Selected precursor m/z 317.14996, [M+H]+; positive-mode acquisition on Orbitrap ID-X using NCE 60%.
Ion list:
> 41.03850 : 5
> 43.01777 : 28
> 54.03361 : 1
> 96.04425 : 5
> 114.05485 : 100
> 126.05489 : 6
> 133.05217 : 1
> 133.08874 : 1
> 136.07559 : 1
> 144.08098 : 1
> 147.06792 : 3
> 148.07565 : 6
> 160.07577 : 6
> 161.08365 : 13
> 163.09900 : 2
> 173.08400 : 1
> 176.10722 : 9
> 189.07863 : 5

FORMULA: C17H20N2O4
GROUPS: amide, methoxy, benzene ring
SMILES: COc1cccc2c1N(C(=O)COCc1cc(C)on1)CCC2
